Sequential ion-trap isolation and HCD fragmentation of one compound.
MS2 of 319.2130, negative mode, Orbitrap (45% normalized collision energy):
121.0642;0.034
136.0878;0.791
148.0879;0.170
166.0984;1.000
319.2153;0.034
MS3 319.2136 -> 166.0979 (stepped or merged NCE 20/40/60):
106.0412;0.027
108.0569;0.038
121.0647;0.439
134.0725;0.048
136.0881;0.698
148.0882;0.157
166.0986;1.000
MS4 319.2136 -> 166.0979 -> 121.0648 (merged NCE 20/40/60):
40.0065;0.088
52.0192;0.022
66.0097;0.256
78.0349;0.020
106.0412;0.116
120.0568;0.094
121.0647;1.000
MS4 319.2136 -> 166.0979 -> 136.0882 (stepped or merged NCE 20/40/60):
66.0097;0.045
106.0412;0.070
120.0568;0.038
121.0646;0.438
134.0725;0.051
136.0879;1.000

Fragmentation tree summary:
C17H27N4O2- -(C9H15NO)-> C8H12N3O- -(C2H5O)-> C6H7N3-
C17H27N4O2- -(C9H15NO)-> C8H12N3O- -(CH2O)-> C7H10N3-
Question: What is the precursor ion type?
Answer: [M-H]-
Question: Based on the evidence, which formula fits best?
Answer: C17H28N4O2
Question: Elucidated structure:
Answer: O=C(Cc1nc(C2CCOCC2)n[nH]1)NCCCC1CCCC1
